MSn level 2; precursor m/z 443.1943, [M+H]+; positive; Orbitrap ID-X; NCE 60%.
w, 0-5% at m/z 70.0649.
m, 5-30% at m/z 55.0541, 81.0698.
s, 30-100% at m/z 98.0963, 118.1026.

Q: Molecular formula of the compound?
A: C25H25F3N2O2
Q: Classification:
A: Alkaloids and derivatives > Harmala alkaloids
Q: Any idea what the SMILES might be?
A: CC1Cc2c([nH]c3ccccc23)C(c2c(F)cc(C=CC(=O)O)cc2F)N1CC(C)(C)F
